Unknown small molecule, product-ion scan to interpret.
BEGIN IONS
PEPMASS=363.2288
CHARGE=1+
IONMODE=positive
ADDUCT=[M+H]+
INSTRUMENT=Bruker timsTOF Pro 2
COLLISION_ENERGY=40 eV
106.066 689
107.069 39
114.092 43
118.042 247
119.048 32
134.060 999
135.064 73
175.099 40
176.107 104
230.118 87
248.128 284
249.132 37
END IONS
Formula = C20H30N2O4
Groups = carboxylic acid; amide; tertiary amine; benzene ring; morpholine
Smiles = CC1CN(Cc2ccc(C(=O)NC(C)(C)CCC(=O)O)cc2)CC(C)O1
